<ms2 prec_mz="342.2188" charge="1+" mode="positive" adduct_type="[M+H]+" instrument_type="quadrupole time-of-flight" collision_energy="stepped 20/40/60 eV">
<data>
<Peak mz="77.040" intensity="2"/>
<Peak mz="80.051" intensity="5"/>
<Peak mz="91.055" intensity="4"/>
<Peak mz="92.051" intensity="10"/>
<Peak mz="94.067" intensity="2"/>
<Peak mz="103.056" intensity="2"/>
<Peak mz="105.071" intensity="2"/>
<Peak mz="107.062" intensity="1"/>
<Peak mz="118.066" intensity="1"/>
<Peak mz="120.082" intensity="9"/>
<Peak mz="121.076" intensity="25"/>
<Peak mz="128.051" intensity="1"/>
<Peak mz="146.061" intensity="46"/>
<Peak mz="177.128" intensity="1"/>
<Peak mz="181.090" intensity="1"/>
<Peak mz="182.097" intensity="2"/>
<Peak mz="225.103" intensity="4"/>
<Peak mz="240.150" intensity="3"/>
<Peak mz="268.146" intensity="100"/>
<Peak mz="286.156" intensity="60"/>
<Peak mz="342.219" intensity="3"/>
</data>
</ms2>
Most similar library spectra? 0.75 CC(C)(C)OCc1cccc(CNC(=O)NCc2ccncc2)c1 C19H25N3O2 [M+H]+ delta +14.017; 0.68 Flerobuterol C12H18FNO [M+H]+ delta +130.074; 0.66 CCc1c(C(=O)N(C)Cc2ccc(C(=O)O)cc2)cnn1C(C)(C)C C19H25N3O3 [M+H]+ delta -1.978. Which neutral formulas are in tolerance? C14H29F2N3O4 (-3.2 ppm), C20H27N3O2 (+3.5 ppm), C15H28ClN7 (+6.0 ppm); 28 CHNOPSFCl formulas within 10 ppm. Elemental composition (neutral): C20H27N3O2. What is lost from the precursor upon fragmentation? C4H8 (butene) to 286.156. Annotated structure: CN(Cc1ccncc1)C(=O)NCc1cccc(COC(C)(C)C)c1. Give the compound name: 1-({3-[(tert-butoxy)methyl]phenyl}methyl)-3-methyl-3-[(pyridin-4-yl)methyl]urea.
